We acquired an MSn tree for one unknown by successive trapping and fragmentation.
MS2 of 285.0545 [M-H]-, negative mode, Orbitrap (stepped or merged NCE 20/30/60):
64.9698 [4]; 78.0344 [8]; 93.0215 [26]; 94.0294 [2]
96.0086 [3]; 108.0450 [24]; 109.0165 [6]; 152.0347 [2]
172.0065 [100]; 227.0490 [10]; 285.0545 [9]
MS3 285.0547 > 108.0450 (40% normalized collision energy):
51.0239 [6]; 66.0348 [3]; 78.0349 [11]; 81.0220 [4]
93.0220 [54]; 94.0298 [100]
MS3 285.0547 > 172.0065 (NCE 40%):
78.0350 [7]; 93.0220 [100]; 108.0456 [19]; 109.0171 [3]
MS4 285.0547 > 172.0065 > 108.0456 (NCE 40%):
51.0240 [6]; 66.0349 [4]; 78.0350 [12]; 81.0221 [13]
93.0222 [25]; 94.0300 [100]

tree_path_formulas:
C11H13N2O5S- -(C5H7NO4S)-> C6H6NO-
C11H13N2O5S- -(C5H7NO2)-> C6H6NO3S- -(O2S)-> C6H6NO-
FORMULA	C11H14N2O5S
SMILES	C=CCN(CC(=O)O)S(=O)(=O)c1cncc(OC)c1
